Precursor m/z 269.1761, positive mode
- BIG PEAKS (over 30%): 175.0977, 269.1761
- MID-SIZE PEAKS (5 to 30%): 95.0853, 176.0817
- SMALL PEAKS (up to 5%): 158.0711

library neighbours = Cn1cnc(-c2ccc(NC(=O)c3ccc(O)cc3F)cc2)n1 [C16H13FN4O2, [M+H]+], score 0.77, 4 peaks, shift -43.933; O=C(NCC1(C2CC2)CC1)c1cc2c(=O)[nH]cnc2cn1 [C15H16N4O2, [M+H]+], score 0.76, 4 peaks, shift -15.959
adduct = [M+H]+
neutral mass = 268.1688
candidate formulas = C16H20N4 (+0.1 ppm), C12H25FO5 (+0.8 ppm), C8H24N6O2S (+2.5 ppm), C13H21FN4O (-4.2 ppm)
formula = C16H20N4
precursor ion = C16H21N4+
smiles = c1ccc(-n2cnc(CNC3CC4CCC3C4)n2)cc1
instrument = Orbitrap ID-X
collision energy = NCE 20
